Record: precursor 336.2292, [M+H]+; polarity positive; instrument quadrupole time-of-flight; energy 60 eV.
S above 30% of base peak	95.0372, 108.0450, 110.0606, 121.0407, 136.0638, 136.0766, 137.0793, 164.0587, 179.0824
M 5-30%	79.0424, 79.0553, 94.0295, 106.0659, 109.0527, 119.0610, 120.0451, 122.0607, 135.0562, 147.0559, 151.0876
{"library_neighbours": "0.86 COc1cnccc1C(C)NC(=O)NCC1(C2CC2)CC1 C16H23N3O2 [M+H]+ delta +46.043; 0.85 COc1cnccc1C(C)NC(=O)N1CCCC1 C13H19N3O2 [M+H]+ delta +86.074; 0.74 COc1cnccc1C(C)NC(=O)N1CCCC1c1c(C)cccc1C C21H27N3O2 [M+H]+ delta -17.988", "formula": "C18H29N3O3", "smiles": "COc1cnccc1C(C)NC(=O)N(C)CC1(O)CCCCCC1"}
